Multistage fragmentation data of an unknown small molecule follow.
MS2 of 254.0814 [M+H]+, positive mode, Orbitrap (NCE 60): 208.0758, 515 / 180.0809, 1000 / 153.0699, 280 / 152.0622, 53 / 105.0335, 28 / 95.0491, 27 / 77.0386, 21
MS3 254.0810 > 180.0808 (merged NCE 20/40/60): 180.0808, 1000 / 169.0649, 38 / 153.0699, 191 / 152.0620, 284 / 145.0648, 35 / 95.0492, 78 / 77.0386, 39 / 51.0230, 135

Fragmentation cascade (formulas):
C15H12NO3+ -(C2H2O3)-> C13H10N+
- Candidate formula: C15H11NO3
- Proposed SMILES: O=C(O)Cc1cccc2oc(-c3ccccc3)nc12
